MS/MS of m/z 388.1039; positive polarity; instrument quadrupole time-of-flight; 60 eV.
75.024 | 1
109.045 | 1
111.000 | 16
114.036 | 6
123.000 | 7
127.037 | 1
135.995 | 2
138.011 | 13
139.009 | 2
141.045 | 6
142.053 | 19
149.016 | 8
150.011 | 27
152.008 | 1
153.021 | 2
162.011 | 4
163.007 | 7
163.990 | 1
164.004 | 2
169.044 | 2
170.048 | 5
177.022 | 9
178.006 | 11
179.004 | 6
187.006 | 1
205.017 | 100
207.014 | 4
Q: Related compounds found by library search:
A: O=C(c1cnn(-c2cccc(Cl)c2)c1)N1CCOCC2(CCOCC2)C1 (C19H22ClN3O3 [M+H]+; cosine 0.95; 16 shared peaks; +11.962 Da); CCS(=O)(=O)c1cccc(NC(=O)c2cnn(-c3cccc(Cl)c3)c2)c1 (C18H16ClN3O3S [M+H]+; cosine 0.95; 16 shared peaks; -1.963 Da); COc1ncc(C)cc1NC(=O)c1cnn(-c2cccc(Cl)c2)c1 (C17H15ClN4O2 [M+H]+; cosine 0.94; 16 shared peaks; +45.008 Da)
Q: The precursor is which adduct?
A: [M+H]+
Q: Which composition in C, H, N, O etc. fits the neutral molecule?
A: C17H17ClF3N3O2
Q: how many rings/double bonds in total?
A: 9
Q: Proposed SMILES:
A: O=C(c1cnn(-c2cccc(Cl)c2)c1)N1CCCC(O)(C(F)(F)F)CC1
